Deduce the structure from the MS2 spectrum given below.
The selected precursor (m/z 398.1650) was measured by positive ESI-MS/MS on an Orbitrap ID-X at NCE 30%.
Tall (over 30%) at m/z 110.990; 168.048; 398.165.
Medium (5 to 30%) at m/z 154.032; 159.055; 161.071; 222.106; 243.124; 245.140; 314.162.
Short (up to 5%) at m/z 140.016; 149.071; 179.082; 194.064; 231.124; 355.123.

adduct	[M+H]+
formula	C20H23N5O2S
name	1-[3-(3-PROPYL-1,2,4-OXADIAZOL-5-YL)PYRIDIN-2-YL]-4-(THIOPHENE-2-CARBONYL)-1,4-DIAZEPANE
smiles	C1CN(C(=O)c2cccs2)CCCN1c1ncccc1-c1nc(CCC)no1
